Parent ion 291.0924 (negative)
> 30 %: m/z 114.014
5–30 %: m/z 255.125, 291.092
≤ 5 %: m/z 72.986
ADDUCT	[M-H]-
NEUTRAL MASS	292.0994
FORMULA	C13H16N4O2S
FRAGMENTS	114.014 C3H4N3S-
GROUPS	methoxy; urea; benzene ring
SMILES	COCc1cccc(CNC(=O)Nc2nnc(C)s2)c1
INSTRUMENT	Bruker timsTOF Pro 2
COLLISION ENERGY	20 eV
CCS	183.8
